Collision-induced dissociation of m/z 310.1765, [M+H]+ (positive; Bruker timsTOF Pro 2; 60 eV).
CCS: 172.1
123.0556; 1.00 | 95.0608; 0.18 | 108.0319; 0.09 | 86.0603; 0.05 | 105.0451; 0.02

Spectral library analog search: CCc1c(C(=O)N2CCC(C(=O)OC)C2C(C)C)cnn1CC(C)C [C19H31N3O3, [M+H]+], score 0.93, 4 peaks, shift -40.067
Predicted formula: C15H23N3O4
Product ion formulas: 123.0556 C6H7N2O+, 95.0608 C5H7N2+, 86.0603 C4H8NO+
Assign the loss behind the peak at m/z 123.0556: C9H17NO3
Which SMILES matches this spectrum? CCc1c(C(=O)N2CCOC(C(=O)O)C2)cnn1C(C)(C)C
